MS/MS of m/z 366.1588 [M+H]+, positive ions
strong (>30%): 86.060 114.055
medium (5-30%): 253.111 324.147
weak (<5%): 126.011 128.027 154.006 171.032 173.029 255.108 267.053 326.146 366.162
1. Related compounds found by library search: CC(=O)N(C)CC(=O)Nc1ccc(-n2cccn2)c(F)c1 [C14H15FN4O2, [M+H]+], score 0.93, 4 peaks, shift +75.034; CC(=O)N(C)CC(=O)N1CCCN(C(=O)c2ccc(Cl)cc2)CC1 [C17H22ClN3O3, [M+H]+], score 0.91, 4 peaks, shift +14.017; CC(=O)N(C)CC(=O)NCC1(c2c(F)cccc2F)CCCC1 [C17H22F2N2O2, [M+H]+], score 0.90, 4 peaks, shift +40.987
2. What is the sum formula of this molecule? C18H24ClN3O3
3. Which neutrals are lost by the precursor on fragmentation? C2H2O (ketene) to 324.147
4. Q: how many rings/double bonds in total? 8
5. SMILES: c1(Cl)ccc(NC(=O)CN(C)C(C)=O)cc1C(=O)NC1CCCCC1
6. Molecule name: 2-chloro-N-cyclohexyl-5-[2-(N-methylacetamido)acetamido]benzamide
7. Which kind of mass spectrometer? Bruker timsTOF Pro 2
8. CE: 20/40/60 eV combined
9. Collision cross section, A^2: 186.2
